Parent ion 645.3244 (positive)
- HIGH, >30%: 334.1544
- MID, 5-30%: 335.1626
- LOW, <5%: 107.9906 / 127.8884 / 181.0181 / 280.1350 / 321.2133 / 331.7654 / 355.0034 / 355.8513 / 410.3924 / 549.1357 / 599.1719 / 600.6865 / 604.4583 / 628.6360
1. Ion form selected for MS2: [2M+Na]+
2. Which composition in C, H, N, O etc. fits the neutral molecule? C15H25N3O2S
3. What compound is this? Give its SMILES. Cc1ncsc1CNC(=O)NCCOC1CCCCC1C
4. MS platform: Bruker timsTOF Pro 2
5. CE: 60 eV
6. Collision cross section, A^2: 240.8
